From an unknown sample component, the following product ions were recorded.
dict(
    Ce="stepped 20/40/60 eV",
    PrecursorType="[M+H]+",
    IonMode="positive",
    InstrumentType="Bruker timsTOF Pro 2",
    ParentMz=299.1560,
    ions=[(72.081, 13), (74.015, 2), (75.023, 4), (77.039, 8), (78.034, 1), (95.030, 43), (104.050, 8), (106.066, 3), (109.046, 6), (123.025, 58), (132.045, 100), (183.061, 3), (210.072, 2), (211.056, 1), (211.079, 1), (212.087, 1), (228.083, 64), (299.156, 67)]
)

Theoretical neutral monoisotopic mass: 298.1481. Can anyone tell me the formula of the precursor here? C18H20FN2O+. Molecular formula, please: C18H19FN2O. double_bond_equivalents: 10. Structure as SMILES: c1(C(=O)Nc2ccccc2CN2CCCC2)cccc(F)c1.
